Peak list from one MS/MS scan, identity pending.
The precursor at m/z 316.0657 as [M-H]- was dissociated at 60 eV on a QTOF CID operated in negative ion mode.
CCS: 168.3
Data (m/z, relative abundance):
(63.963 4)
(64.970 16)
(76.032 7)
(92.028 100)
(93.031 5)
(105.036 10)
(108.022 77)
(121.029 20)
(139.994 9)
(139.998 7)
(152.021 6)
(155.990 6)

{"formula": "C13H16FNO5S", "groups": "carboxylic acid, sulfonamide, benzene ring, pyrrolidine", "smiles": "CCOc1ccc(S(=O)(=O)N2CCC(F)C2)cc1C(=O)O"}
